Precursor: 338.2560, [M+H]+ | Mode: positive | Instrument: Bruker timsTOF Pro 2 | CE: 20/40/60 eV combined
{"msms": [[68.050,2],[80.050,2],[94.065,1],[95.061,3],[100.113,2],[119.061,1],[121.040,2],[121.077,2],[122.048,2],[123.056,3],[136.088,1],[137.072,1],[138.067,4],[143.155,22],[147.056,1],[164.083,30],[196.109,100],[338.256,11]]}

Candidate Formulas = C16H36ClN3O2 (-2.6 ppm), C17H31N5O2 (+2.8 ppm), C12H32ClN9 (+5.3 ppm), C16H35NO6 (+6.8 ppm); 9 CHNOPSFCl formulas within 10 ppm
Formula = C17H31N5O2
Smiles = COCCn1nc(C)c(NC(=O)N2CCN(C)CC2C(C)C)c1C
